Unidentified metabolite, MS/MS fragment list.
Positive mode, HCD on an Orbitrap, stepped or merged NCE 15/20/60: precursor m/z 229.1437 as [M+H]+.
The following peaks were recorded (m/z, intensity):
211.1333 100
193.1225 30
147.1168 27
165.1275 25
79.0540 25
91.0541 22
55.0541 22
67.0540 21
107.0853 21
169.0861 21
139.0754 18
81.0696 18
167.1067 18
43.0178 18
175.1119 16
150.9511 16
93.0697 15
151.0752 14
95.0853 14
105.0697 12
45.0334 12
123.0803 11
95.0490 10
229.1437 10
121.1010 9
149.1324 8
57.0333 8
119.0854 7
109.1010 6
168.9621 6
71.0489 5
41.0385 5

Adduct [M+H]+ -> M = 229.1437 - 1.0073 = 228.1364 Da
5 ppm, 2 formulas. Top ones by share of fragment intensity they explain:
C12H20O4 +1.2 ppm, 73%
C13H16N4 -4.7 ppm, 42%
Only C12H20O4 explains m/z 211.1333, assigning it to C12H19O3+; C13H16N4 does not.
Assigned: C12H20O4; ppm error +1.2; rings + double bonds 3.
Candidate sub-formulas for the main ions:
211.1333 C12H19O3+, loss of water (H2O)
193.1225 C12H17O2+, loss of two waters (H4O2)
165.1275 C11H17O+, loss of CH4O3
147.1168 C11H15+, loss of CH6O4
91.0541 C7H7+, loss of C5H14O4
79.0540 C6H7+, loss of C6H14O4
55.0541 C4H7+, loss of C8H14O4
Predicted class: Fatty Acyls / Fatty alcohols
It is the C12H20O4 compound drawn as CC1=C(CCCCC(O)C(C)O)COC1=O.
